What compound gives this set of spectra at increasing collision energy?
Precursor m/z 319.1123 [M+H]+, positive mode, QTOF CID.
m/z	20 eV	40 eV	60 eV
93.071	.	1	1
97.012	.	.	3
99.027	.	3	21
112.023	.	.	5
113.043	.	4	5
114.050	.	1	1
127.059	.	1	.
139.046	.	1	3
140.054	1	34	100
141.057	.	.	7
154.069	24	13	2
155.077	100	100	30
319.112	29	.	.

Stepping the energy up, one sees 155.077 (C8H13NS+) lose its lead to 140.054 (C7H10NS+).
{"formula": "C16H18N2O3S", "smiles": "c1(C(C)(C)C)csc(COc2cccc3c2NC(=O)CO3)n1", "name": "5-[(4-tert-butyl-1,3-thiazol-2-yl)methoxy]-3,4-dihydro-2H-1,4-benzoxazin-3-one"}
